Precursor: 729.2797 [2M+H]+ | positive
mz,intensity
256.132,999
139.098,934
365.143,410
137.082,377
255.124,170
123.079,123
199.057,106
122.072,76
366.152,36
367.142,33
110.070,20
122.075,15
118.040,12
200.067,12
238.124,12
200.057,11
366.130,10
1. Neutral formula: C20H20N4OS
2. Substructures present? amide, thioether, benzene ring
3. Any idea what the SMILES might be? O=C(NCc1nnc2n1CCC2)C(Sc1ccccc1)c1ccccc1
4. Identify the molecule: 2-phenyl-2-(phenylsulfanyl)-N-({5H,6H,7H-pyrrolo[2,1-c][1,2,4]triazol-3-yl}methyl)acetamide
5. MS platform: Bruker timsTOF Pro 2
6. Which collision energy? 60 eV
7. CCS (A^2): 260.8
